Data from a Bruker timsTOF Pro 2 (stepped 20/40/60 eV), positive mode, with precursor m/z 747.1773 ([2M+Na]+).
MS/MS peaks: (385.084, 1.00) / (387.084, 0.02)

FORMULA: C17H18N2O5S
